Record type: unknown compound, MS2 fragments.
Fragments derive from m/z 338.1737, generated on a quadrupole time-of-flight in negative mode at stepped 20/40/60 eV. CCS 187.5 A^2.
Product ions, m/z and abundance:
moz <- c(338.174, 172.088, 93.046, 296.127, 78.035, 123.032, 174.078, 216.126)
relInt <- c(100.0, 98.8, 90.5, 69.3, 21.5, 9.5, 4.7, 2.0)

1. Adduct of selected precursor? [M-H]-
2. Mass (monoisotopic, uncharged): 339.1808
3. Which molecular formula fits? C17H21N7O
4. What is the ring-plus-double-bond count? 11
5. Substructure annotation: amide, pyridine, pyrazole
6. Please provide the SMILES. CCc1c(C(=O)NCc2nncn2C(C)C)cnn1-c1ccccn1
